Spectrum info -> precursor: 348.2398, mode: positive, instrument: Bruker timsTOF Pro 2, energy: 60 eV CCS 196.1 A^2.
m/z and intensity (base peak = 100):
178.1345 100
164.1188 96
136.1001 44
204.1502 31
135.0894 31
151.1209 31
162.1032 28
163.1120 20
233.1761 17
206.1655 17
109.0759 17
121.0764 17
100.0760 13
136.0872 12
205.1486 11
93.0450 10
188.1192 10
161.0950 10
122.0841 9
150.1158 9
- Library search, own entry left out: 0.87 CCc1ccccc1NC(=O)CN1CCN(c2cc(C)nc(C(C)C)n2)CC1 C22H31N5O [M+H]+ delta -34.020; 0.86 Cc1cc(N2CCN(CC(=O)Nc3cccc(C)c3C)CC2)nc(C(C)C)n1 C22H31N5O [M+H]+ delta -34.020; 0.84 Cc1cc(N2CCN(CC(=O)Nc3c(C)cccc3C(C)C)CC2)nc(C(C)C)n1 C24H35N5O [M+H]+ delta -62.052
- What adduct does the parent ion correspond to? [M+H]+
- MolecularFormula: C18H29N5O2
- Signature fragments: 100.0760 = methylene-morpholinium
- Can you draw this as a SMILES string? Cc1cc(N2CCN(CC(=O)N3CCOCC3)CC2)nc(C(C)C)n1
